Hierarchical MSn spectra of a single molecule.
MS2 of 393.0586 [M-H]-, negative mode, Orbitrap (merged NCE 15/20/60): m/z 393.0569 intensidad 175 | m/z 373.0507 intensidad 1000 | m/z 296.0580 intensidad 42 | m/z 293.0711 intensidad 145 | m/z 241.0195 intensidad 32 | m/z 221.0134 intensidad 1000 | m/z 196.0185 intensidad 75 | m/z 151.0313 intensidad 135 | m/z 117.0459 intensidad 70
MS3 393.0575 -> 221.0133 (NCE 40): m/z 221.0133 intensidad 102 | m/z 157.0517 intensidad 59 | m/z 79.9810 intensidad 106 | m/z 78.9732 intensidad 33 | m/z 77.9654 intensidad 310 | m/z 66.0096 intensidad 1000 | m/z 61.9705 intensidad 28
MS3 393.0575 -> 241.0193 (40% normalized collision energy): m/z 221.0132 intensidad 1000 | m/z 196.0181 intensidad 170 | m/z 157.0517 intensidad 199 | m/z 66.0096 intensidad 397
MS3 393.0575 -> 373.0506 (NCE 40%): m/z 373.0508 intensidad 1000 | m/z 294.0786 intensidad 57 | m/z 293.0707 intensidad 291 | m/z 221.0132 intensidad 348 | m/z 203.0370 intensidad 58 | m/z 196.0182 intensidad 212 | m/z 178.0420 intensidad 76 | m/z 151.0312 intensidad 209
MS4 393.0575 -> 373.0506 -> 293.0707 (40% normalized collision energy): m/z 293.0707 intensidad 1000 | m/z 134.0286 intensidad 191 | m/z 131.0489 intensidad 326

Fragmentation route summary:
C15H11F2N6O3S- -(C7H6F2N2O)-> C8H5N4O2S-
C15H11F2N6O3S- -(FH)-> C15H10FN6O3S- -(H2NO2S)-> C15H8FN5O-
State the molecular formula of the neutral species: C15H12F2N6O3S
Any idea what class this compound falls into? Benzene and substituted derivatives / Benzenesulfonamides
Tentative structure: Nc1nc(Nc2ccc(S(N)(=O)=O)cc2)nn1C(=O)c1c(F)cccc1F
